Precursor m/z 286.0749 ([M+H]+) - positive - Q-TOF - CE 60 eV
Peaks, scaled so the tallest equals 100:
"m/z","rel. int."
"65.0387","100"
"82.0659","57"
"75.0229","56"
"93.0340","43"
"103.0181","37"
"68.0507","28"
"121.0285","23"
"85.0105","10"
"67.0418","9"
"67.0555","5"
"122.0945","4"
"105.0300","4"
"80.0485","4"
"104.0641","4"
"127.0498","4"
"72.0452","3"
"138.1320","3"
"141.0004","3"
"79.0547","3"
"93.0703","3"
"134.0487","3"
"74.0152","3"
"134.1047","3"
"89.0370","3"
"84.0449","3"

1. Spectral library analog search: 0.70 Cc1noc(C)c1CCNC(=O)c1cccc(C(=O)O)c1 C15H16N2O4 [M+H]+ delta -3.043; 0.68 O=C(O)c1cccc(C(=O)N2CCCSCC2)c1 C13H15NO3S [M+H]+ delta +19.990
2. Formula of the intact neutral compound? C12H15NO5S
3. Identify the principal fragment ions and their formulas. 103.0181 C7H3O+; 93.0340 C6H5O+; 82.0659 C5H8N+; 75.0229 C6H3+; 65.0387 C5H5+
4. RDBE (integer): 6
5. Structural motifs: carboxylic acid; alcohol; sulfonamide; benzene ring
6. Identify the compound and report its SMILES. CCC1(O)CN(S(=O)(=O)c2ccc(C(=O)O)cc2)C1
